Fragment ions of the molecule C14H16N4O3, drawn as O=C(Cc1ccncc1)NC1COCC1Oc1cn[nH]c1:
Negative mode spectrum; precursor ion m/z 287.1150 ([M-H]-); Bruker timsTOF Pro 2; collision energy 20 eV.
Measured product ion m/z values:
tall, > 30 %: 194.057 [C8H8N3O3-]; 168.077 [C7H10N3O2-]
medium, 5–30 %: 118.029 [C7H4NO-]; 92.051 [C6H6N-]; 287.116 [C14H15N4O3-]; 151.050 [C7H7N2O2-]; 139.052 [C6H7N2O2-]; 82.017 [C3H2N2O-]
short, ≤ 5 %: 109.041 [C5H5N2O-]
